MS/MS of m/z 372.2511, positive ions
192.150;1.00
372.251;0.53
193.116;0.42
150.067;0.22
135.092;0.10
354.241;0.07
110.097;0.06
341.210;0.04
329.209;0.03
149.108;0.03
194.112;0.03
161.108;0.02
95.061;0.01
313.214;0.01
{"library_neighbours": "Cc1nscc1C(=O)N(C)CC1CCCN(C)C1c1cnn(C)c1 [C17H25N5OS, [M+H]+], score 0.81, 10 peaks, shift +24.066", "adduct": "[M+H]+", "formula": "C19H29N7O", "neutral_losses": "H2O (water) to 354.241", "smiles": "CN(CC1CCCN(C)C1c1cnn(C)c1)C(=O)c1cnc(N(C)C)cn1", "instrument": "Bruker timsTOF Pro 2", "collision_energy": "20 eV", "ccs": "197.3"}
